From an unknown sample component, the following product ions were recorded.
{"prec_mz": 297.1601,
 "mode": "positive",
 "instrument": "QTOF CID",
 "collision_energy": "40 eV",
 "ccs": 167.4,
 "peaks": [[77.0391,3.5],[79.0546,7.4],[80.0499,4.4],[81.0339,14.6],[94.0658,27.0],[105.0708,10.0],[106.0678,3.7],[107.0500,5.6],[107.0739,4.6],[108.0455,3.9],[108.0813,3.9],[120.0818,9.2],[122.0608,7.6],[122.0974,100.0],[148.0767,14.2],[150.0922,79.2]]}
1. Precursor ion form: [M+H-CH3OH]+
2. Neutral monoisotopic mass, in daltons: 328.1787
3. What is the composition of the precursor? C18H21N2O2+
4. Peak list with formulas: 150.0922 C9H12NO+; 148.0767 C9H10NO+; 122.0974 C8H12N+; 122.0608 C7H8NO+; 120.0818 C8H10N+; 105.0708 C8H9+; 94.0658 C6H8N+; 81.0339 C5H5O+
5. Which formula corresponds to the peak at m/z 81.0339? C5H5O+
6. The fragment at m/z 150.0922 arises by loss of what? C9H9NO
7. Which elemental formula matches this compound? C19H24N2O3
8. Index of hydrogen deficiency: 9
9. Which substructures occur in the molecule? methoxy; urea; benzene ring; pyrrolidine; furan
10. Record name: 2-[5-(methoxymethyl)furan-2-yl]-N-(2-phenylethyl)pyrrolidine-1-carboxamide
11. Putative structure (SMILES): COCc1ccc(C2CCCN2C(=O)NCCc2ccccc2)o1
